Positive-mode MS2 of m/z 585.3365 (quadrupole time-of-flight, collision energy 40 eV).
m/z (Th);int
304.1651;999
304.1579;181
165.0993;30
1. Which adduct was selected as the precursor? [2M+Na]+
2. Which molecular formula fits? C14H23N3O3
3. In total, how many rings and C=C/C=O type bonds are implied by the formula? 5
4. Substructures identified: amide; morpholine; pyrazole
5. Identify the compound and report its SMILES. CCOCC(=O)N1CCOC(Cn2nc(C)cc2C)C1
